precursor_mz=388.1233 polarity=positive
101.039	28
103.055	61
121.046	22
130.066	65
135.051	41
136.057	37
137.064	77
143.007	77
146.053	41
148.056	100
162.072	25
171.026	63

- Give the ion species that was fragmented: [M+H]+
- Exact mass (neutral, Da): 387.1150
- Which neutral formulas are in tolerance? C11H22ClN5O8 (+0.9 ppm), C19H24Cl2FNO2 (-2.0 ppm), C12H18ClN9O4 (-2.6 ppm), C20H19ClFN3O2 (+2.7 ppm), C14H22N5O4PS (+7.8 ppm); 125 CHNOPSFCl formulas within 10 ppm
- Elemental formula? C20H19ClFN3O2
- Formula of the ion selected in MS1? C20H20ClFN3O2+
- Report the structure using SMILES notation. CC(NC(=O)N1CCOC(c2ccc(F)c(Cl)c2)C1)c1cccc(C#N)c1
- MS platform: Bruker timsTOF Pro 2
- Energy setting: 60 eV
- CCS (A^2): 194.2
